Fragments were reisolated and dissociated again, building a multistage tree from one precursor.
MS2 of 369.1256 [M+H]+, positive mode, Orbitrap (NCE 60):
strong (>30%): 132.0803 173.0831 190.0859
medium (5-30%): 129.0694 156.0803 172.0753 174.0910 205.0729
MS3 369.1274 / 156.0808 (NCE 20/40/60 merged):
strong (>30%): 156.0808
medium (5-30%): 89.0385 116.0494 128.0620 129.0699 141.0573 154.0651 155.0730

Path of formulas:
C20H21N2O3S+, minus C9H11NO3S gives C11H10N+
FORMULA: C20H20N2O3S
SMILES: C1Cc2ccccc2CN1S(=O)(=O)c1cc(C)c2[nH]c(=O)cc(C)c2c1
